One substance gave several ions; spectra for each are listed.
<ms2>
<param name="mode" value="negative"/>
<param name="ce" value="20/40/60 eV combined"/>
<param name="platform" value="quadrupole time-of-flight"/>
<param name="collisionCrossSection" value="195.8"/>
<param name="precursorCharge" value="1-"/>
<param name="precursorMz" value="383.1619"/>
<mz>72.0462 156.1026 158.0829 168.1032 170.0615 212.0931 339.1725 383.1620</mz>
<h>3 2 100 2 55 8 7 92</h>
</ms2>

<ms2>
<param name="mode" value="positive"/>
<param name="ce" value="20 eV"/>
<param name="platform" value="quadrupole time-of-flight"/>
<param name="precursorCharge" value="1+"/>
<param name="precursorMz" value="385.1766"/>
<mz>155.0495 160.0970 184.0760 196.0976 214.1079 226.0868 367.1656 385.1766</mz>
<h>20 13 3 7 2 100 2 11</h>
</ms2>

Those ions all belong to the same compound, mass 384.1692 from 383.1619 as [M-H]-, 384.1693 from 385.1766 as [M+H]+.
FORMULA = C21H24N2O5
FRAGMENTS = from the [M+H]+ precursor, 226.0868 C14H12NO2+, 196.0976 C10H14NO3+, 160.0970 C7H14NO3+, 155.0495 C11H7O+
SMILES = c1(C(=O)NCCC(=O)N(CC(=O)O)C2CCOCC2)ccc2ccccc2c1
